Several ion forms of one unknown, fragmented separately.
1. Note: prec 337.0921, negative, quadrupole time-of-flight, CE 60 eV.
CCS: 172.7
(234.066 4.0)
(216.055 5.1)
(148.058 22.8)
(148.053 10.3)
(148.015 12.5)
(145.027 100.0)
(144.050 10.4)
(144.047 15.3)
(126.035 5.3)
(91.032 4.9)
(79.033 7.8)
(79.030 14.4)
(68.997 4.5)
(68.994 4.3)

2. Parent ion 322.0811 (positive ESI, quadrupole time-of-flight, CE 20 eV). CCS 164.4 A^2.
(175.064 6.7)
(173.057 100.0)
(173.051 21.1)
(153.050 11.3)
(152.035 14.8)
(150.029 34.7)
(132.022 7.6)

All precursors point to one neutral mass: 338.0994 from 337.0921 as [M-H]-; 338.1004 from 322.0811 as [M+H-NH3]+.
formula	C15H13F3N4O2
fragments	from the [M-H]- precursor, 148.015 C6H2N3O2-, 145.027 C7H4F3-, 126.035 C9H4N-, 79.030 C4H3N2-, 68.994 CF3-
name	N2-{1-[2-(trifluoromethyl)phenyl]ethyl}pyrazine-2,3-dicarboxamide
smiles	CC(NC(=O)c1nccnc1C(N)=O)c1ccccc1C(F)(F)F
